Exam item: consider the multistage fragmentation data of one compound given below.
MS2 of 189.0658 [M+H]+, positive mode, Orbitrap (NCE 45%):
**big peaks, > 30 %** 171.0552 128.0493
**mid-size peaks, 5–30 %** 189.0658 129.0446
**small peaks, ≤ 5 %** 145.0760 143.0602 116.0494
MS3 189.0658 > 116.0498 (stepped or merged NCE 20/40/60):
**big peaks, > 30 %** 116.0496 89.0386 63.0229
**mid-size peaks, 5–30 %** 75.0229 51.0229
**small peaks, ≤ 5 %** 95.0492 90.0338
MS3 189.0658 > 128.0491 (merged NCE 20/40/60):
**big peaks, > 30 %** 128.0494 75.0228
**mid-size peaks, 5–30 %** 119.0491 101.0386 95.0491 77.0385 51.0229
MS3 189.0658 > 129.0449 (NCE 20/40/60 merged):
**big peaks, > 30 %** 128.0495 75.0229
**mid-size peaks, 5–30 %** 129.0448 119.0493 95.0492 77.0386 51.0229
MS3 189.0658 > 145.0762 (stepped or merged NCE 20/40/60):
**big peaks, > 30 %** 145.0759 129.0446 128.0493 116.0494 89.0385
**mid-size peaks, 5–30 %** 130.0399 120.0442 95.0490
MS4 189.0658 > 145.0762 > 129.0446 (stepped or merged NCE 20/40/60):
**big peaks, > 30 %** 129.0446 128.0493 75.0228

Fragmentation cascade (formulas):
C10H9N2O2+ -(CH3NO2)-> C9H6N+
C10H9N2O2+ -(C2H4O2)-> C8H5N2+
C10H9N2O2+ -(CO2)-> C9H9N2+ -(CH4)-> C8H5N2+
1. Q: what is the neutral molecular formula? C10H8N2O2
2. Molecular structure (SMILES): Nc1c(C(=O)O)cnc2ccccc12
